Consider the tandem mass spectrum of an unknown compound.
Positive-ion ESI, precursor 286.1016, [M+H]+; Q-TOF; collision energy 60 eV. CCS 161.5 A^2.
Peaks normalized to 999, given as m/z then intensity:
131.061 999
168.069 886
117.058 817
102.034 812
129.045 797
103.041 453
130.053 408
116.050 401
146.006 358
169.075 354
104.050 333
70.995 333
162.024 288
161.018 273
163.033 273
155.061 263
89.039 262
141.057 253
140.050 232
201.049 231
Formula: C15H15N3OS
Smiles: N1(C2CC2)CCC(Sc2nncc3ccccc23)C1=O
